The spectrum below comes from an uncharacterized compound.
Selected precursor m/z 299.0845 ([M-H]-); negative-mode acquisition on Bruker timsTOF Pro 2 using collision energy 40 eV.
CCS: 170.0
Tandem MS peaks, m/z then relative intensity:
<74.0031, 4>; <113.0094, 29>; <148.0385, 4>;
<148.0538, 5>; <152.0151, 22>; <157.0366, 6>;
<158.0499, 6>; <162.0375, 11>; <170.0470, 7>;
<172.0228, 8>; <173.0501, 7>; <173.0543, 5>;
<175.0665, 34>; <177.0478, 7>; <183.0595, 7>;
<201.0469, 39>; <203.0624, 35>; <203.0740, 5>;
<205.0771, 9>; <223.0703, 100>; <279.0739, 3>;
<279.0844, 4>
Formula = C13H14F2N2O4
Smiles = COCC1(C(=O)O)CCCN1C(=O)c1ncc(F)cc1F
